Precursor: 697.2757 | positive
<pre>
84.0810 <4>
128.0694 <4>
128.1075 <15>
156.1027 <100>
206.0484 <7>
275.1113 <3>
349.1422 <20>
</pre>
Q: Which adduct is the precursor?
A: [2M+H]+
Q: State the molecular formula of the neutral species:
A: C17H21ClN4O2
Q: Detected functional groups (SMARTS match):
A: ester, tertiary amine, benzene ring, pyrrolidine, aryl chloride
Q: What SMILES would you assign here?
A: CCOC(=O)C1CCCN1Cc1nnc(-c2ccc(Cl)cc2)n1C
Q: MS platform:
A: Bruker timsTOF Pro 2
Q: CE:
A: 60 eV
Q: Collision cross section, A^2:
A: 260.7
